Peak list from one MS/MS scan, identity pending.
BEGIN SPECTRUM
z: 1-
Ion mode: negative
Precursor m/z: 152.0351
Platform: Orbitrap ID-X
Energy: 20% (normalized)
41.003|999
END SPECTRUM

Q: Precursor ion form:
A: [M-H]-
Q: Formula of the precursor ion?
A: C7H6NO3-
Q: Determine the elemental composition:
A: C7H7NO3
Q: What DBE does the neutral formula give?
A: 5
Q: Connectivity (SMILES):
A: O=C(O)c1cc(C2CC2)no1
